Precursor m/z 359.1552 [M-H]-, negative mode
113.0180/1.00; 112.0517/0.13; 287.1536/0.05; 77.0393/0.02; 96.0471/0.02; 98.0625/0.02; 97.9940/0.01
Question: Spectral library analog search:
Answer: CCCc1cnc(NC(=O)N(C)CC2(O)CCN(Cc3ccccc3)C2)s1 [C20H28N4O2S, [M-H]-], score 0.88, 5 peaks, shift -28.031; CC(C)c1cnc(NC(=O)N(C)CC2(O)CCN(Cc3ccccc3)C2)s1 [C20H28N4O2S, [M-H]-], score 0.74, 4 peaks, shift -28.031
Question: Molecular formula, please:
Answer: C18H24N4O2S
Question: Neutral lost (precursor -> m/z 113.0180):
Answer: C14H18N2O2
Question: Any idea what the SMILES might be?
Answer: Cc1cnc(NC(=O)N(C)CC2(O)CCN(Cc3ccccc3)C2)s1
Question: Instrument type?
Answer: Bruker timsTOF Pro 2
Question: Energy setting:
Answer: 40 eV
Question: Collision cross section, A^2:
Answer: 197.2
